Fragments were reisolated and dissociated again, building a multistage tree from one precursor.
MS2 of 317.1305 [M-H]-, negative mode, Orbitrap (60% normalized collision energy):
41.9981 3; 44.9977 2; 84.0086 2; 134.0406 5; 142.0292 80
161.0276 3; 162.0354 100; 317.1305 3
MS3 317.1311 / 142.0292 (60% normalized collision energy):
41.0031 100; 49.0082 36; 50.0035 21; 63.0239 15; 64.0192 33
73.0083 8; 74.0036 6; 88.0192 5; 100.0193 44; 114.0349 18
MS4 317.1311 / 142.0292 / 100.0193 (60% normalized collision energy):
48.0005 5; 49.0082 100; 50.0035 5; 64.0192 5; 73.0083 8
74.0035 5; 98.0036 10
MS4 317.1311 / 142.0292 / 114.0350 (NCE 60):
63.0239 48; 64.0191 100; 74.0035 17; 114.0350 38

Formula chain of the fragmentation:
C17H18FN2O3-, minus C8H14FNO2 gives C9H4NO-, minus C2H2O gives C7H2N-
C17H18FN2O3-, minus C8H14FNO2 gives C9H4NO-, minus CO gives C8H4N-
1. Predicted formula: C17H19FN2O3
2. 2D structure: CCC1(C)COCCN1C(=O)c1cc(=O)[nH]c2ccc(F)cc12
